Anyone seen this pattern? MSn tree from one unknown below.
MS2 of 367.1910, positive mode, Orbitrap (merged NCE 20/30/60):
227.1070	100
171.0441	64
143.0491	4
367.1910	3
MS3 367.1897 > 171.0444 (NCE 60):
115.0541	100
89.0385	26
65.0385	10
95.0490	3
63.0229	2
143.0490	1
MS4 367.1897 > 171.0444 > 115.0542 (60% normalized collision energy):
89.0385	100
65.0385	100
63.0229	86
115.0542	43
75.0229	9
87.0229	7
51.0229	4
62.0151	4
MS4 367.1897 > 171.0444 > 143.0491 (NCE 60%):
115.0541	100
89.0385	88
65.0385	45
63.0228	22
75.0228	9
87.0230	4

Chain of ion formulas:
C23H27O4+ -(C12H20O2)-> C11H7O2+ -(C2O2)-> C9H7+
C23H27O4+ -(C12H20O2)-> C11H7O2+ -(CO)-> C10H7O+
How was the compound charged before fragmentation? [M+H]+
Which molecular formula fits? C23H26O4
What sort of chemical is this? 1-benzopyrans
Deduced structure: CC1(C)CC(=O)C(C2C3=C(CC(C)(C)CC3=O)Oc3ccccc32)C(=O)C1
